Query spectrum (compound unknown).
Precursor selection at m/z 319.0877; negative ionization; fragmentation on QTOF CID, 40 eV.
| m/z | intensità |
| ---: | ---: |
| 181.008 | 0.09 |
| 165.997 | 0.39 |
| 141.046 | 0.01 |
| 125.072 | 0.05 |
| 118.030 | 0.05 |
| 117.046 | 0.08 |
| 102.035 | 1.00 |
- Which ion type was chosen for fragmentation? [M-H]-
- Give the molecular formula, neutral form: C14H16N4O3S
- Predicted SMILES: CN(C)Cc1nc(CNS(=O)(=O)c2cccc(C#N)c2)co1
